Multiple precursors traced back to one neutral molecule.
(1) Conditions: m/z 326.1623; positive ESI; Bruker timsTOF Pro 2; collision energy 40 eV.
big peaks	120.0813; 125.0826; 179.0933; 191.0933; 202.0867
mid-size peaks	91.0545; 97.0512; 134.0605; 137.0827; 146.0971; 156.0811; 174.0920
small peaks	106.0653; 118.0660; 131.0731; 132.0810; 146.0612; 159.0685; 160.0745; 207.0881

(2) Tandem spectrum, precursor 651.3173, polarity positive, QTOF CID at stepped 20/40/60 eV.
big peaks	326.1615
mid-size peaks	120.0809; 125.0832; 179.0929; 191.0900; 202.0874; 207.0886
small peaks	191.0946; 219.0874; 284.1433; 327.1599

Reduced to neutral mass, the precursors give 325.1550 from 326.1623 as [M+H]+, 325.1550 from 651.3173 as [2M+H]+.
Formula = C17H19N5O2
Fragments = from the [2M+H]+ precursor, 326.1615 C17H20N5O2+, 207.0886 C9H11N4O2+, 202.0874 C12H12NO2+, 179.0929 C8H11N4O+, 125.0832 C5H9N4+
Smiles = Cc1cccc(N2CC(C(=O)N3CCCn4ncnc43)CC2=O)c1
